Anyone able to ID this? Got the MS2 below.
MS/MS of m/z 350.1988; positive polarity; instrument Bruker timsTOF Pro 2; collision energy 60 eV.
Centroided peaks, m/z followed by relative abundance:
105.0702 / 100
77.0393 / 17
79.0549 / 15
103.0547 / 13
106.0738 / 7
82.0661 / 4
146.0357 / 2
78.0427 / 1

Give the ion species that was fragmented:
[M+H]+
MolecularFormula:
C20H23N5O
Translate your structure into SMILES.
c1(C(=O)NC2CCN(Cc3cccc(C)c3)CC2)cccc2nn[nH]c12
